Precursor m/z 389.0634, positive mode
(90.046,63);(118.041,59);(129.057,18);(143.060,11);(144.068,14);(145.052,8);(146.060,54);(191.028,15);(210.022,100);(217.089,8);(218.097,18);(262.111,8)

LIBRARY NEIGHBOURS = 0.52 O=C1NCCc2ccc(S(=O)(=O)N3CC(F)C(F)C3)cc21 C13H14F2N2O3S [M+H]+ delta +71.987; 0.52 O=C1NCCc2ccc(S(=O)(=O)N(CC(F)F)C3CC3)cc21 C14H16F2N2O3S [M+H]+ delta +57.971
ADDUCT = [M+H]+
CANDIDATE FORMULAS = C24H6F2N4 (+0.2 ppm), C18H16N2O4S2 (+2.5 ppm), C17H18ClFO5S (+3.5 ppm), C12H16Cl2F6N2O (+4.5 ppm), C13H8F4N6O4 (+4.7 ppm); 108 CHNOPSFCl formulas within 5 ppm
FORMULA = C18H16N2O4S2
PRECURSOR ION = C18H17N2O4S2+
SMILES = C[S+]([O-])Cc1cccc(C(=O)NS(=O)(=O)c2cccc3ncccc23)c1
INSTRUMENT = Orbitrap ID-X
COLLISION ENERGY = 60% (normalized)
